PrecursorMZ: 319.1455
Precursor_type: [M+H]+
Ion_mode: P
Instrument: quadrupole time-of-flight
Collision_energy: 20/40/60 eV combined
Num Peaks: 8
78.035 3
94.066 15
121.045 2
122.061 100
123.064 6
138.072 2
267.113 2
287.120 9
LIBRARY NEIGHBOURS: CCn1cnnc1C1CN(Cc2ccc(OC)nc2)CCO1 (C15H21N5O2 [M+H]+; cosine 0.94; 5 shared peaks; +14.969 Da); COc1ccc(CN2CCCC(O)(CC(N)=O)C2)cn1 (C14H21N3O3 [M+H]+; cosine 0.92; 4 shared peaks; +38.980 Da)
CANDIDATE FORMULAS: C17H19FN2O3 (+0.8 ppm), C11H20FN6O2P (+4.0 ppm), C12H19F5N2O2 (+4.9 ppm), C12H25F3N2S2 (-9.1 ppm), C13H15FN8O (+9.2 ppm); 46 CHNOPSFCl formulas within 10 ppm
FORMULA: C17H19FN2O3
RDBE: 9
SMILES: COC(C)(C(=O)NCc1ccc(C)[nH]c1=O)c1ccccc1F
